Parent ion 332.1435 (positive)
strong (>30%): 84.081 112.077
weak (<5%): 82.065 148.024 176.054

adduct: [M+H]+
formula: C17H21N3O2S
fragments: 176.054 C10H10NS+; 112.077 C6H10NO+; 84.081 C5H10N+
smiles: C(CCc1nc2ccccc2s1)NC(=O)CN1CCCCC1=O
instrument: Bruker timsTOF Pro 2
collision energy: 60 eV
ccs: 175.0
